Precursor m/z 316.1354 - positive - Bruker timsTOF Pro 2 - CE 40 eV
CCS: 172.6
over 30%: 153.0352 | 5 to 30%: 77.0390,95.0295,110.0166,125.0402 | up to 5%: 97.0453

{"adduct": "[M+H]+", "formula": "C18H18FNO3", "fragments": "153.0352 C8H6FO2+, 125.0402 C7H6FO+, 95.0295 C6H4F+", "smiles": "C1CC1(NC(=O)c1cccc(OC)c1F)c1cccc(OC)c1", "name": "2-fluoro-3-methoxy-N-[1-(3-methoxyphenyl)cyclopropyl]benzamide"}
